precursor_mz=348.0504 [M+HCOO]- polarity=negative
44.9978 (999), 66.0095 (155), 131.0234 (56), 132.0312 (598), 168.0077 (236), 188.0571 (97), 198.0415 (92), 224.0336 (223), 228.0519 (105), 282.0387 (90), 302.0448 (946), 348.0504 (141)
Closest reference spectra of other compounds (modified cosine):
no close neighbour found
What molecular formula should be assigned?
C10H11ClFN5O3
Which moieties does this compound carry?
alcohol; imidazole; pyrimidine; aryl chloride
Structure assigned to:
Clofarabine
Tentative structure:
Nc1nc(Cl)nc2c1ncn2C1OC(CO)C(O)C1F
MS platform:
Orbitrap ID-X, MSn scans merged into one pseudo-MS2
Collision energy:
stepped or merged NCE 15/20/40/60
